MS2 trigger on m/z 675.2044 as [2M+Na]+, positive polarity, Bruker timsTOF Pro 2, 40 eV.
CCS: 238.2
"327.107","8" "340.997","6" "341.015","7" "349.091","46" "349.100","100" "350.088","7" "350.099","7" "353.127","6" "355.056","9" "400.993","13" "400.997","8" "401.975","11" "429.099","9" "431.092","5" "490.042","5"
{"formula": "C15H16F2N2O4", "precursor_ion": "C30H32F4N4NaO8+"}
